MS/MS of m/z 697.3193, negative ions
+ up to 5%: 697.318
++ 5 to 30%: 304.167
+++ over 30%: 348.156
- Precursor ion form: [2M-H]-
- Which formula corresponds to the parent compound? C17H23N3O5
- Functional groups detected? carboxylic acid; amide; lactam; pyridine; piperazine
- Structure, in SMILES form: CCCN1CCN(C(=O)c2cccn(CC(=O)O)c2=O)C(C)(C)C1=O
- Which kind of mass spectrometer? Bruker timsTOF Pro 2
- Which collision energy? 20 eV
- CCS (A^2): 270.8
